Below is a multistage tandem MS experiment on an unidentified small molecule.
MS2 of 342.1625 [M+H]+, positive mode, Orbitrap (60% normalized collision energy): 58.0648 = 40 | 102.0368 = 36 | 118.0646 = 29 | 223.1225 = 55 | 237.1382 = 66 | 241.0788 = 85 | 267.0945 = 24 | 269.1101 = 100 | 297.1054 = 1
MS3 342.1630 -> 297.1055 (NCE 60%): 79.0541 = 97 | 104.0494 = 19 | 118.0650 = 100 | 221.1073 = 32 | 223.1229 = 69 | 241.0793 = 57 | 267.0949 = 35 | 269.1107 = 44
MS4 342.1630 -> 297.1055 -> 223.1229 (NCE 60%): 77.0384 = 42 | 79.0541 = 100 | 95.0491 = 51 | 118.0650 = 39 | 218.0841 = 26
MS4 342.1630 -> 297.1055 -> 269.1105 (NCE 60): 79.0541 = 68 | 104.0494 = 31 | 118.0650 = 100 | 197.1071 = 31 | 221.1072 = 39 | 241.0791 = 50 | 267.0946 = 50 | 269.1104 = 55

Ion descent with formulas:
C19H24N3OS+ -(C2H7N)-> C17H17N2OS+ -(C2H2OS)-> C15H15N2+
C19H24N3OS+ -(C2H7N)-> C17H17N2OS+ -(CO)-> C16H17N2S+
Composition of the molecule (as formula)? C19H23N3OS
Molecular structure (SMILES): Cc1cccc(-c2nc3c(c(SCC(=O)N(C)C)n2)CCCC3)c1
